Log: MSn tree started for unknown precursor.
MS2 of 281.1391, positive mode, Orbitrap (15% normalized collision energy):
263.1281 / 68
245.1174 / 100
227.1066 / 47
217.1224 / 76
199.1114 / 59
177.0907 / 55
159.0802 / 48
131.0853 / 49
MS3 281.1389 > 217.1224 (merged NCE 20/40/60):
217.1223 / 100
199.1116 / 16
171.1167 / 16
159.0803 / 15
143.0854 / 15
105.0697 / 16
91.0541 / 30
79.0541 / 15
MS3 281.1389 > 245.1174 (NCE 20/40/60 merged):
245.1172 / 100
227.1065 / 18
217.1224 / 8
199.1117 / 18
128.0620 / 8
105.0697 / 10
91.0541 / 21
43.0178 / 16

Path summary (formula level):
C15H21O5+ -(CH4O3)-> C14H17O2+
C15H21O5+ -(H4O2)-> C15H17O3+
How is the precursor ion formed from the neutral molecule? [M+H]+. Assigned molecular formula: C15H20O5. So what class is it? Lipids and lipid-like molecules / Prenol lipids. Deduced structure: C=C1C(=O)OC2OC3(C)CCC4C(C)CCC1C24OO3. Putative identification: Artemisitene.
